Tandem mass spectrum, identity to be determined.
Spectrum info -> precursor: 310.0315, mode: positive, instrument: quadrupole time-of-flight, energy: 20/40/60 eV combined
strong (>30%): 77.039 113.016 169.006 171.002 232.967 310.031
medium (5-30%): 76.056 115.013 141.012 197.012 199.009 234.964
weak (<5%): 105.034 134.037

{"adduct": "[M+H]+", "formula": "C11H13ClFNO4S", "smiles": "Cc1c(Cl)cc(S(=O)(=O)N(C)CCF)cc1C(=O)O"}
